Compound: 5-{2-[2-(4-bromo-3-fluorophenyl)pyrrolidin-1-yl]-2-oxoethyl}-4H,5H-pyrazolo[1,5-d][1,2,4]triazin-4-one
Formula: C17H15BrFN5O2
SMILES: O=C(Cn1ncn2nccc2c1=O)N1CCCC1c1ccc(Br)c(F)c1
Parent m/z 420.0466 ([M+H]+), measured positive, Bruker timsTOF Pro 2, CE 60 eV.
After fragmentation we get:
abundant (> 30 %):
95.024 / 149.046
less abundant (5–30 %):
133.045 / 147.061 / 148.068
low abundance (≤ 5 %):
146.054
Collision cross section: 183.2
